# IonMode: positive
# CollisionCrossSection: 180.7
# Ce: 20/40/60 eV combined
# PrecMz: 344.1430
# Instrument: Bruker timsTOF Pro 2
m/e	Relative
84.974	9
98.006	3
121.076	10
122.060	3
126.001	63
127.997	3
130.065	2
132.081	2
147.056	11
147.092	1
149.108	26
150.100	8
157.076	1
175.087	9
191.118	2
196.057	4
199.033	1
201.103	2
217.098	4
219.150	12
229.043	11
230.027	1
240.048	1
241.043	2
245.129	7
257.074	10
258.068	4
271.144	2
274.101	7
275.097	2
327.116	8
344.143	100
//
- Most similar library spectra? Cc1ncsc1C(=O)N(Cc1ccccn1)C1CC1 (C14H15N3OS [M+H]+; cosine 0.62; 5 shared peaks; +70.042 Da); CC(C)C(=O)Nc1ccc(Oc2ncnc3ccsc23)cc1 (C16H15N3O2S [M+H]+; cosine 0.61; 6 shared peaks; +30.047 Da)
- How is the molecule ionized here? [M+H]+
- Formula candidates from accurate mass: C18H21N3O2S (+0.8 ppm), C17H26ClNO2S (-4.5 ppm), C11H24ClFN5O2P (+5.0 ppm); 59 CHNOPSFCl formulas within 10 ppm
- Suggest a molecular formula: C18H21N3O2S
- Detected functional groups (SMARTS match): amide, benzene ring
- Give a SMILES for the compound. Cc1nscc1C(=O)N1CCCc2c(NC(=O)C(C)C)cccc21
